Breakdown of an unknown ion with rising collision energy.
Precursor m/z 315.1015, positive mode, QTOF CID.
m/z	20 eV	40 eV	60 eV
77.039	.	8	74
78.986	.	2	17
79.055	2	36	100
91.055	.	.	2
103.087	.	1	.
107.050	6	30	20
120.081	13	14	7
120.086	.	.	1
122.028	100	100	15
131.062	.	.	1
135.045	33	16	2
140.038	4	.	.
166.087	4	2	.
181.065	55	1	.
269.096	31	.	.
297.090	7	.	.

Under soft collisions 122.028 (C3H8NO2S+) leads; under hard collisions 79.055 (C6H7+) leads.
{"adduct": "[M+H]+", "fragments": "269.096 C12H17N2O3S+, 135.045 C8H7O2+, 122.028 C3H8NO2S+, 120.081 C8H10N+, 107.050 C7H7O+, 79.055 C6H7+, 78.986 CH3O2S+, 77.039 C6H5+", "formula": "C13H18N2O5S", "smiles": "CN(C(=O)CN(C)S(C)(=O)=O)C(C(=O)O)c1ccccc1"}
